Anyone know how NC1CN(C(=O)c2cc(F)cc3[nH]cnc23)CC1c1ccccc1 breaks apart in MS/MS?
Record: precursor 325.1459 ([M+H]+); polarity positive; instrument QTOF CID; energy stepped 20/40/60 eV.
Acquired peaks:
91.0543	39
108.0246	160
115.0547	24
117.0702	68
127.0550	26
128.0622	67
129.0698	129
135.0358	546
146.0970	175
162.0464	36
163.0309	999
180.0573	37
203.0733	181
308.1195	44
325.1461	664
